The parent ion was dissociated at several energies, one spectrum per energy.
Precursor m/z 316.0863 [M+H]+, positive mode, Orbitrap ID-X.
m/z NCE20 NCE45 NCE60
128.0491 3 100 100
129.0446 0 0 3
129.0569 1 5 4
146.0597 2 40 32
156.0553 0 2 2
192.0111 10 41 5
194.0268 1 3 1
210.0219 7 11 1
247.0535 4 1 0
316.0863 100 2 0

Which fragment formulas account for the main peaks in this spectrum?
192.0111 C9H6NO2S+
So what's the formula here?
C14H13N5O2S
Structure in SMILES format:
O=S(=O)(c1cccc2cccnc12)N1CC(n2nccn2)C1
